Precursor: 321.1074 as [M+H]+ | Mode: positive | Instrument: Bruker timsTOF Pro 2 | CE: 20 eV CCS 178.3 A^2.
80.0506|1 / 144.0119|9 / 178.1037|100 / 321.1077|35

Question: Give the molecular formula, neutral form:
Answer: C16H17FN2O2S
Question: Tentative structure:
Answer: CC1CC(c2ccc(F)cc2)CN1S(=O)(=O)c1cccnc1
